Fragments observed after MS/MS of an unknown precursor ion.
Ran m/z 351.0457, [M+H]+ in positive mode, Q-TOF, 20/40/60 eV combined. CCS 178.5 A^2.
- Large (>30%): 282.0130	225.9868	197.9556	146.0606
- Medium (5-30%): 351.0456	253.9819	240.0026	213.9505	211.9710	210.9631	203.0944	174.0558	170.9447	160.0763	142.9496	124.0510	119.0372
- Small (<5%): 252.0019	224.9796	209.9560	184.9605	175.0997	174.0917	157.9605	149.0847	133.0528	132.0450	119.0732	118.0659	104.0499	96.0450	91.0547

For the [M+H]+ case the neutral comes to 351.0457 - 1.0073 = 350.0384 Da.
Elemental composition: C14H15BrN4O2, +1.7 ppm, RDBE 9.
Sub-formulas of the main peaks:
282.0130 C12H13BrNO2+, loss of C2H3N3
225.9868 C9H9BrNO+, loss of C5H7N3O
197.9556 C7H5BrNO+, loss of C7H11N3O
146.0606 C9H8NO+, loss of C5H8BrN3O
124.0510 C5H6N3O+, loss of C9H10BrNO
Substructures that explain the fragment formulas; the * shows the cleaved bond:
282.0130 *CCC(=O)N1CC(C)Oc2ccc(Br)cc21
225.9868 *N1CC(C)Oc2ccc(Br)cc21
146.0606 *c1ccc2c(c1)N(*)CC(C)O2
124.0510 *C(=O)CCn1ccnn1
Identified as CC1CN(C(=O)CCn2ccnn2)c2cc(Br)ccc2O1 (molecular formula C14H15BrN4O2).
